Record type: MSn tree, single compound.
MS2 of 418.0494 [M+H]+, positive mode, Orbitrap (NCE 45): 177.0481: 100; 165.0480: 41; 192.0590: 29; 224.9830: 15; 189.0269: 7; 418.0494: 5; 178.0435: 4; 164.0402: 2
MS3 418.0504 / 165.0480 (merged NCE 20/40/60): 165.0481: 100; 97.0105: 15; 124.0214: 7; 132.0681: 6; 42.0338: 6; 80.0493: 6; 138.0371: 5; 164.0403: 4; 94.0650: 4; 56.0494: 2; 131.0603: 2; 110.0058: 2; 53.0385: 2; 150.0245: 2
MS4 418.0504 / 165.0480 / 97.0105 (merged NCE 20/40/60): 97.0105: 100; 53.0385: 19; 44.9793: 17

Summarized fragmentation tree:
C16H15F3N3O3S2+, minus C8H6F3NO3S gives C8H9N2S+, minus C3H4N2 gives C5H5S+
{"formula": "C16H14F3N3O3S2", "smiles": "Cn1nc(-c2cccs2)cc1CNS(=O)(=O)c1ccc(OC(F)(F)F)cc1"}
